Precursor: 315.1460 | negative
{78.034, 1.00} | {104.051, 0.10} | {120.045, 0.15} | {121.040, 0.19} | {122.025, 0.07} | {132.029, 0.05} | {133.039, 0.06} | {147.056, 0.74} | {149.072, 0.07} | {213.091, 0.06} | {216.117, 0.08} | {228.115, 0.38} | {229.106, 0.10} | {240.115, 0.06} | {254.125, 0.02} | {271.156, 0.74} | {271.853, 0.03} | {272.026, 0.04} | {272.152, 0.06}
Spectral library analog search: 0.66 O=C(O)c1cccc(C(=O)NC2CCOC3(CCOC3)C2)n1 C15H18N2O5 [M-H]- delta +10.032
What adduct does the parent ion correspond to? [M-H]-
State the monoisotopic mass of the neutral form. 316.1535
Deduce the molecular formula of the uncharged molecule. C16H20N4O3
Structure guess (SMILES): c1ccc(C(=O)O)nc1C(=O)NC(C)Cc1c(C)nn(C)c1C
Instrument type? Bruker timsTOF Pro 2
Which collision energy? 40 eV
CCS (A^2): 187.2
